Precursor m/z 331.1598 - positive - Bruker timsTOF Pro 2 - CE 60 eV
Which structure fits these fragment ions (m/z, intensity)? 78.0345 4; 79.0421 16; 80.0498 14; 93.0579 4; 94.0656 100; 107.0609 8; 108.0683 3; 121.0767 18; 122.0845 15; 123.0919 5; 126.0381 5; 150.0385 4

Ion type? [M+H]+
Which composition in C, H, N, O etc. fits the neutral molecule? C17H22N4OS
What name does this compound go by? N,N-dimethyl-4-[3-(4-methyl-1,3-thiazol-2-yl)piperidine-1-carbonyl]pyridin-2-amine
Proposed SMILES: Cc1csc(C2CCCN(C(=O)c3ccnc(N(C)C)c3)C2)n1
